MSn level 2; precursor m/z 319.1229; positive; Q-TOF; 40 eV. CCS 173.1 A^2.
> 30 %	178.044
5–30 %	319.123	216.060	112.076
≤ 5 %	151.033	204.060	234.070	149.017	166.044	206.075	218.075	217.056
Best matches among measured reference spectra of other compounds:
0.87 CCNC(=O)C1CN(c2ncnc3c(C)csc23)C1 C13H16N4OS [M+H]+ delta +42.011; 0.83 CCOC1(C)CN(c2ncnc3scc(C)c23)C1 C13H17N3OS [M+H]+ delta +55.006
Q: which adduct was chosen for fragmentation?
[M+H]+
Exact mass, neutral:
318.1150
MolecularFormula:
C15H18N4O2S
SMILES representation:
CC(=O)N1CCOC2(C1)CN(c1ncnc3c(C)csc13)C2
